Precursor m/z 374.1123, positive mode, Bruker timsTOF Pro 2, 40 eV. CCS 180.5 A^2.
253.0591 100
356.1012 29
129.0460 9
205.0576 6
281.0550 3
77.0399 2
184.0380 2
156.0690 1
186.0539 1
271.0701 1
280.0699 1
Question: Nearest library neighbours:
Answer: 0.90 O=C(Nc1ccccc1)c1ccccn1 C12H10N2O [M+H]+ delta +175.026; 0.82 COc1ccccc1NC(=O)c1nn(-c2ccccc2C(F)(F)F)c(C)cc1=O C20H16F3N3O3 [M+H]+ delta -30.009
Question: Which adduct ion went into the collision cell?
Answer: [M+H]+
Question: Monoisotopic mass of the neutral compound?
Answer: 373.1038
Question: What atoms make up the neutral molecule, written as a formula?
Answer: C19H14F3N3O2
Question: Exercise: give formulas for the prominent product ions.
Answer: 356.1012 C19H13F3N3O+, 253.0591 C12H8F3N2O+, 205.0576 C11H7F2N2+
Question: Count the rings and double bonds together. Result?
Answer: 13
Question: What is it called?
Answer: 6-methyl-4-oxo-N-phenyl-1-[2-(trifluoromethyl)phenyl]-1,4-dihydropyridazine-3-carboxamide
Question: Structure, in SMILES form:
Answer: Cc1cc(=O)c(C(=O)Nc2ccccc2)nn1-c1ccccc1C(F)(F)F
